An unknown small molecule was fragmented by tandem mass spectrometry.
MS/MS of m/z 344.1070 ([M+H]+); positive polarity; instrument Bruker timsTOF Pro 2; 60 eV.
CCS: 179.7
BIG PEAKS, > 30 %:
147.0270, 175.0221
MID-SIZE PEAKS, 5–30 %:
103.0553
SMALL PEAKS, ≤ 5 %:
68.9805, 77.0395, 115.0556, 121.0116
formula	C17H17N3O3S
groups	amide, benzene ring, morpholine, thiophene
smiles	c1(C)c(C(=O)N2CCOCC2c2nnc(C)o2)sc2ccccc12
name	3-(5-methyl-1,3,4-oxadiazol-2-yl)-4-(3-methyl-1-benzothiophene-2-carbonyl)morpholine
